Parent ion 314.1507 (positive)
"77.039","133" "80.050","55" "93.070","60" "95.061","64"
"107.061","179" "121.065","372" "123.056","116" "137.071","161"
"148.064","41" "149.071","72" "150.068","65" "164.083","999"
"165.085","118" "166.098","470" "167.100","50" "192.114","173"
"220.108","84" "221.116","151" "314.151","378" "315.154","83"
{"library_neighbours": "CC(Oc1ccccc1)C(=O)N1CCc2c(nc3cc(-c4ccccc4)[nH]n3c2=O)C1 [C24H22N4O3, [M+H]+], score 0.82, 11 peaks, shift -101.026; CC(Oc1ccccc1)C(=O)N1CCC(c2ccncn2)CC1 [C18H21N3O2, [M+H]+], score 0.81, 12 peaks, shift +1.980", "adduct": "[M+H]+", "candidate_formulas": "C10H19N9OS (+0.3 ppm), C17H19N3O3 (+2.5 ppm), C11H21F2N3O5 (-4.8 ppm), C12H25F2N3S2 (-7.6 ppm); 34 CHNOPSFCl formulas within 10 ppm", "formula": "C17H19N3O3", "fragments": "192.114 C10H14N3O+, 166.098 C8H12N3O+, 164.083 C8H10N3O+, 137.071 C7H9N2O+, 123.056 C6H7N2O+, 121.065 C8H9O+, 107.061 C6H7N2+, 77.039 C6H5+", "rdbe": "10", "smiles": "CC(Oc1ccccc1)C(=O)N1CCc2c(ncn(C)c2=O)C1", "instrument": "Bruker timsTOF Pro 2", "collision_energy": "20/40/60 eV combined", "ccs": "175.6"}
